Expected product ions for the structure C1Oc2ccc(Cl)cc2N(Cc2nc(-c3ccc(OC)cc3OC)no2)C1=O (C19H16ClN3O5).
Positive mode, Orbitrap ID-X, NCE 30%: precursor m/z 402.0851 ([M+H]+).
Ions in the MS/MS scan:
# mz	Int.	Ion
196.0159	100.0	C9H7ClNO2+
168.0211	38.6	C8H7ClNO+
224.0110	5.5
